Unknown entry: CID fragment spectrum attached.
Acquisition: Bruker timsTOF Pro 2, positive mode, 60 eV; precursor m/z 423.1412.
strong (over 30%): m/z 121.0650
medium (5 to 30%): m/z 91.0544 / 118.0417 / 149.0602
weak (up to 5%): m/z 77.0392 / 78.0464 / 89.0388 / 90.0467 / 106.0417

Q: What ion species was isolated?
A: [M+H]+
Q: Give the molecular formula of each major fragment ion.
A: 149.0602 C9H9O2+, 121.0650 C8H9O+, 91.0544 C7H7+
Q: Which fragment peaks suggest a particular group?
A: 91.0544 = benzyl/tropylium, 77.0392 = phenyl
Q: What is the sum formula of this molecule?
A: C20H26N2O4S2
Q: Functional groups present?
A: ester; methoxy; sulfonamide; thioether; benzene ring; pyridine
Q: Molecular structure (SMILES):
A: O=C(OC)c1ccc(CSc2ccc(S(=O)(=O)N(C(C)C)C(C)C)cn2)cc1
Q: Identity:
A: methyl 4-[({5-[bis(propan-2-yl)sulfamoyl]pyridin-2-yl}sulfanyl)methyl]benzoate
